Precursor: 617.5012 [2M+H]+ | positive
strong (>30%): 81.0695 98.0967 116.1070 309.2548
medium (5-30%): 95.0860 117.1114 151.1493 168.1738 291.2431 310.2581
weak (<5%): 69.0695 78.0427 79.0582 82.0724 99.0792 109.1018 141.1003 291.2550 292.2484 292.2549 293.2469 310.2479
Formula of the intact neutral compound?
C18H32N2O2
What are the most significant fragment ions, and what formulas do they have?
309.2548 C18H33N2O2+; 291.2431 C18H31N2O+; 116.1070 C6H14NO+; 98.0967 C6H12N+; 81.0695 C6H9+
Rings/DBs:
4
Molecular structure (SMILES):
O=C(NCCC1CC(O)C1)NC1CCC2(CCCCC2)CC1
Instrument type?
Bruker timsTOF Pro 2
Collision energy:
60 eV
CCS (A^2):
273.5
